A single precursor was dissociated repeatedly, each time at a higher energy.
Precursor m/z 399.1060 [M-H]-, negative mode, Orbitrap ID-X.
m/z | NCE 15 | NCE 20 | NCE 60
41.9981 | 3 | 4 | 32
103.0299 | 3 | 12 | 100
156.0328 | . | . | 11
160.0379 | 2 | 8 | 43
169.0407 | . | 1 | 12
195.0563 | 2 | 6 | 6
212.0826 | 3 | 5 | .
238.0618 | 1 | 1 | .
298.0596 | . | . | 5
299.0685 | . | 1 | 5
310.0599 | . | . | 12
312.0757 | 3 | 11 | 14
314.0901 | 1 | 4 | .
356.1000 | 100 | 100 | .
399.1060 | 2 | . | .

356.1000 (C19H13F3N3O-) rules the low-energy spectrum, and 103.0299 (C6H3N2-) rules the high-energy one.
Assign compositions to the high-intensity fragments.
356.1000 C19H13F3N3O-, 312.0757 C17H9F3N3-, 310.0599 C17H7F3N3-, 160.0379 C7H5F3N-, 103.0299 C6H3N2-, 41.9981 CNO-
Identify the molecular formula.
C20H15F3N4O2
Q: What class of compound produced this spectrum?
Benzene and substituted derivatives / Trifluoromethylbenzenes
Structure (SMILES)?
CC(=O)C1=C(C)N(c2cccc(C(F)(F)F)c2)C(=O)NC1c1ccc(C#N)nc1
